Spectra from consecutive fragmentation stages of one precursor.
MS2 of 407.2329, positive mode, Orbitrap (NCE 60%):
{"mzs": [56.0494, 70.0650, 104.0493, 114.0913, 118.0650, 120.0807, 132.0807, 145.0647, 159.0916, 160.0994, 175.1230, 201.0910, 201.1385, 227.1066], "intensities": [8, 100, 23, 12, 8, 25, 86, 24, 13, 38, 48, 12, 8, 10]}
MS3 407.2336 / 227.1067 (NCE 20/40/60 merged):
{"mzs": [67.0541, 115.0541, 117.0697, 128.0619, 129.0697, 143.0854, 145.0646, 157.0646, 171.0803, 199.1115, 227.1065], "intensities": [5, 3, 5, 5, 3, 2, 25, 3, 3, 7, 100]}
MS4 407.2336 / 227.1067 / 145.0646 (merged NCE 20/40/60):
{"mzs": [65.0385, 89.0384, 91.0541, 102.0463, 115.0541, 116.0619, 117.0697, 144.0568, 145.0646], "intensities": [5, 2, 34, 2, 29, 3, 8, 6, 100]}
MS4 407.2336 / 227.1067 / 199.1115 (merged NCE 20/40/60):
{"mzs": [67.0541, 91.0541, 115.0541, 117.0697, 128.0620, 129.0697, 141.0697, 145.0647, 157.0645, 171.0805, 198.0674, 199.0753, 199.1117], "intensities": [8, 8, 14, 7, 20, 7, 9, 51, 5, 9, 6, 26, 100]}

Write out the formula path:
C25H31N2O3+, minus C10H16N2O gives C15H15O2+, minus C5H6O gives C10H9O+
C25H31N2O3+, minus C10H16N2O gives C15H15O2+, minus CO gives C14H15O+
Q: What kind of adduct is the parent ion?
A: [M+H]+
Q: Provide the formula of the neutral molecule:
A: C25H30N2O3
Q: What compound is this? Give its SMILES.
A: C(C(O)COc1ccc2oc3c(c2c1)CCCC3)N1CCN(c2ccccc2)CC1
Q: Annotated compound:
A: 1-(4-phenyl-1-piperazinyl)-3-(6,7,8,9-tetrahydrodibenzo[b,d]furan-2-yloxy)-2-propanol
